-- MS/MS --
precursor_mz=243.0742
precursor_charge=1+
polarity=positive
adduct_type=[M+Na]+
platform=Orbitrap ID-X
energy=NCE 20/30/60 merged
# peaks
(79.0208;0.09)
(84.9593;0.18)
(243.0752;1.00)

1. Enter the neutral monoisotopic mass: 220.0848
2. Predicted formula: C11H12N2O3
3. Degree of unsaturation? 7
